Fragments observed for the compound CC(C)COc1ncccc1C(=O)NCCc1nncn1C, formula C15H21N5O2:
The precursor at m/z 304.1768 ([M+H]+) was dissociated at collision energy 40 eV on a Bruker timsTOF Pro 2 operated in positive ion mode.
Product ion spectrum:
strong (>30%): 110.0718 122.0243
medium (5-30%): 94.0293 98.0717 127.0984
weak (<5%): 109.0402 165.1029
